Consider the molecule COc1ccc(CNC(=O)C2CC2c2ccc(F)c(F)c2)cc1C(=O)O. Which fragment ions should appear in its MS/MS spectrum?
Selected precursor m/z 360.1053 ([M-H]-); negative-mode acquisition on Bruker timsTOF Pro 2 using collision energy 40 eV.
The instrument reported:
113.0202:181 118.0305:108 120.0458:214 127.0368:684 151.0364:216 153.0527:999 166.0227:95 174.0569:149 179.0308:118 181.0462:81 196.0579:180
CCS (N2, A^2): 182.4
